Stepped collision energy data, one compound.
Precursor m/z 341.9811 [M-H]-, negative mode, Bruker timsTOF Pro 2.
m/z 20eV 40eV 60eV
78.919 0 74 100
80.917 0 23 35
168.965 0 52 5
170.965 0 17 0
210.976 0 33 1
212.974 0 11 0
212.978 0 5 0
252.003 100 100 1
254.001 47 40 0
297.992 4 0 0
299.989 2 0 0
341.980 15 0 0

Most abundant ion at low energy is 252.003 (C11H11BrNO-); at high energy it is 78.919 (Br-).
{"fragments": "252.003 C11H11BrNO-, 168.965 C7H6Br-, 78.919 Br-", "formula": "C13H14BrNO3S", "smiles": "Cc1cc(Br)ccc1C(=O)NC1(C(=O)O)CCSC1"}
